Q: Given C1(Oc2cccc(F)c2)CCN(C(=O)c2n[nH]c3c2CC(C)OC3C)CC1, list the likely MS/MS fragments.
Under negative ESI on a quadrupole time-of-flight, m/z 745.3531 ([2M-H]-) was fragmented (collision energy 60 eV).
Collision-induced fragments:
big peaks: [111.025 [C6H4FO-] / 260.140 [C14H18N3O2-]]
mid-size peaks: [216.114 [C12H14N3O-]]
small peaks: [328.147 [C18H19FN3O2-]]
